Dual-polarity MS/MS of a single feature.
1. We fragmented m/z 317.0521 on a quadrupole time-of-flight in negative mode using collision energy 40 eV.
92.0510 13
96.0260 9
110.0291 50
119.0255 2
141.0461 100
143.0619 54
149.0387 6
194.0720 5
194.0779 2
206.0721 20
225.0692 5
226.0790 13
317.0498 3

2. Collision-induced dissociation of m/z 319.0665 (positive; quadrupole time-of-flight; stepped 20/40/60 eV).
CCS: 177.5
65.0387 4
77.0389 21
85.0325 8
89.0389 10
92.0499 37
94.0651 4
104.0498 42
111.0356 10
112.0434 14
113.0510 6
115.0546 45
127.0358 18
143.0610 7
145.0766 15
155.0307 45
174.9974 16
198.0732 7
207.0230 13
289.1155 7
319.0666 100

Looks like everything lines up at 318.0594 from 317.0521 as [M-H]-, 318.0592 from 319.0665 as [M+H]+ neutral.
Question: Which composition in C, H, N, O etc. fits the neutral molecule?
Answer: C14H11FN4O2S
Question: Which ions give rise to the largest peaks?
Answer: from the [M-H]- precursor, 143.0619 C9H7N2-; 141.0461 C9H5N2-; 96.0260 C5H3FN-
Question: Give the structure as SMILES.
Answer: O=S(=O)(Nc1ccncc1F)c1cnn(-c2ccccc2)c1
Question: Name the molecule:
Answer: N-(3-fluoropyridin-4-yl)-1-phenyl-1H-pyrazole-4-sulfonamide
